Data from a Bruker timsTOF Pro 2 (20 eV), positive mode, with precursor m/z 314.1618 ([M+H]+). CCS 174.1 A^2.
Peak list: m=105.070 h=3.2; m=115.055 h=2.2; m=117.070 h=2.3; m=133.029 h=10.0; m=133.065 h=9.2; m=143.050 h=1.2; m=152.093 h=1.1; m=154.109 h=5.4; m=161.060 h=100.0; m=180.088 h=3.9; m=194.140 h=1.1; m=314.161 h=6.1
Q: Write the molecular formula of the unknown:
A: C16H19N5O2
Q: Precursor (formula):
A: C16H20N5O2+
Q: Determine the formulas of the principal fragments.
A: 180.088 C7H10N5O+, 161.060 C10H9O2+, 154.109 C6H12N5+, 133.065 C9H9O+, 133.029 C8H5O2+, 105.070 C8H9+
Q: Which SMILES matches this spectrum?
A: C=CCOc1ccccc1C(=O)N1CCN(c2nc[nH]n2)CC1
